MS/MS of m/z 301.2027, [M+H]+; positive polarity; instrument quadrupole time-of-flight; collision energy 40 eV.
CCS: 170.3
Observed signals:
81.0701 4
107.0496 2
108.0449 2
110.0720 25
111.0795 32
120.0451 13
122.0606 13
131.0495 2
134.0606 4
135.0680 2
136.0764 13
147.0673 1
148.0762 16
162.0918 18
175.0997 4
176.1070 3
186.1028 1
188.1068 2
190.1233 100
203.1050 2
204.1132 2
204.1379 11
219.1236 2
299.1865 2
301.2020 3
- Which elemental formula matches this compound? C17H24N4O
- Structure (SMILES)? Cc1nnc(COc2ccccc2N2CCCC(C)C2)n1C
